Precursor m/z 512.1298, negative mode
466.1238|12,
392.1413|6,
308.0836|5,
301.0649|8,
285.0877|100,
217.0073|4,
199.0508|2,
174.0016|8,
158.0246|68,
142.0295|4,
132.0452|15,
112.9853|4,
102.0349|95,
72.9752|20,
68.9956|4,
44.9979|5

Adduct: [M+HCOO]-
Neutral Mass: 467.1315
Formula: C24H22FN3O4S
Groups: amide, thioether, benzene ring, furan, pyrimidine, aryl fluoride
Smiles: O=C(CSc1nc2c(oc3ccccc32)c(=O)n1CC1CCCO1)NCc1ccc(F)cc1
Instrument: Orbitrap ID-X, MSn scans merged into one pseudo-MS2
Collision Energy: stepped or merged NCE 15/20/40/60
